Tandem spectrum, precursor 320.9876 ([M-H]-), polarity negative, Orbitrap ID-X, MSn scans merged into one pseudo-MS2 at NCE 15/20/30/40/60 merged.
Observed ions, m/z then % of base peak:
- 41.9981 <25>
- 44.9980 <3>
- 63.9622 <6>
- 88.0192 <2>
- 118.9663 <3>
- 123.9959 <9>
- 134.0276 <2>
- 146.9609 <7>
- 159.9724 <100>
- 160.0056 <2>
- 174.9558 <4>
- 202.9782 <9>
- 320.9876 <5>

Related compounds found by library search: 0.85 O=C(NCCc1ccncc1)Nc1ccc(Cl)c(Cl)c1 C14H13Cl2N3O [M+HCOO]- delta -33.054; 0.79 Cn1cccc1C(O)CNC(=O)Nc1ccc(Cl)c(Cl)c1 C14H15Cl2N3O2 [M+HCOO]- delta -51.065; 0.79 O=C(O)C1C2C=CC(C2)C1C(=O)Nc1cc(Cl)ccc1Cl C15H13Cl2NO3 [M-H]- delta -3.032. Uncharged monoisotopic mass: 321.9946. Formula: C11H12Cl2N2O3S. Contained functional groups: sulfone, urea, benzene ring, aryl chloride. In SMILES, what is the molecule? O=C(Nc1ccc(Cl)c(Cl)c1)NC1CCS(=O)(=O)C1.
